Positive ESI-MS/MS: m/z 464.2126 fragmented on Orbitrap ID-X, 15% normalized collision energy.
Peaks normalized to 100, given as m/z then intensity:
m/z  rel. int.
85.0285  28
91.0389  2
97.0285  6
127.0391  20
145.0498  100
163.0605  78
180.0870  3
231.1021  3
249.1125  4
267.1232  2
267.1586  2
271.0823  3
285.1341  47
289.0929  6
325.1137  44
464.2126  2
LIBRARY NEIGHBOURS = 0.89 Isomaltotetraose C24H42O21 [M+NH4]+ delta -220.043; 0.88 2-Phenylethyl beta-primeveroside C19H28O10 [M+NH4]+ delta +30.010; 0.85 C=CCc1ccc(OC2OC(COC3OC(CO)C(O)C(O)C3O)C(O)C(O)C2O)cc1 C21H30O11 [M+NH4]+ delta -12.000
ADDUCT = [M+NH4]+
FORMULA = C20H30O11
FRAGMENTS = 325.1137 C12H21O10+, 289.0929 C12H17O8+, 285.1341 C14H21O6+, 163.0605 C6H11O5+, 145.0498 C6H9O4+, 127.0391 C6H7O3+, 97.0285 C5H5O2+, 85.0285 C4H5O2+
GROUPS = alcohol, glycoside, benzene ring
SMILES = OCC1OC(OC2C(OCCc3ccccc3)OC(CO)C(O)C2O)C(O)C(O)C1O
NAME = Phenethyl sophoroside
